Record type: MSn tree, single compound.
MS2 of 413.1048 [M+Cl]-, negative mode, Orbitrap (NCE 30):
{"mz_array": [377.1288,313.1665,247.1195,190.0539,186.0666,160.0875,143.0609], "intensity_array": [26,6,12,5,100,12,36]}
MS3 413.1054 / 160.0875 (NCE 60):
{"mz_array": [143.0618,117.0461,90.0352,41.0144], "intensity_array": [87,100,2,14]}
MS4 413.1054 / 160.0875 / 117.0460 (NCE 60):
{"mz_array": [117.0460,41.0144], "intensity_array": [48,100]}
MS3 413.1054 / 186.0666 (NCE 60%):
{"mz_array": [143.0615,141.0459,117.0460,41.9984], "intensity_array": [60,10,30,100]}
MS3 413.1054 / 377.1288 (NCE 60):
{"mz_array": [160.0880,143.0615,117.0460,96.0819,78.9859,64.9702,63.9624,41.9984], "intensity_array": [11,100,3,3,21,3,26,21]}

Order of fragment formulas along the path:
C17H22ClN4O4S-, minus C8H12ClNO4S gives C9H10N3-, minus C2H5N gives C7H5N2-
C17H22ClN4O4S-, minus C7H14ClNO3S gives C10H8N3O-
C17H22ClN4O4S-, minus ClH gives C17H21N4O4S-
Question: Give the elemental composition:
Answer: C17H22N4O4S
Question: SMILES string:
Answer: N(C(=O)N1CCOC2(CCS(=O)(=O)C2)C1)C(C)c1nc2ccccc2[nH]1
